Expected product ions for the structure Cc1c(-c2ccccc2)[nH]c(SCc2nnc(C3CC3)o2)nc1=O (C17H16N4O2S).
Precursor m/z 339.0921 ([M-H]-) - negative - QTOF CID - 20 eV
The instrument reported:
- big peaks, > 30 %: 255.0474; 339.0925 [C17H15N4O2S-]
- mid-size peaks, 5–30 %: 217.0441 [C11H9N2OS-]; 109.0411 [C5H5N2O-]
- small peaks, ≤ 5 %: 229.0435 [C12H9N2OS-]; 254.0400
CCS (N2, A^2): 185.0
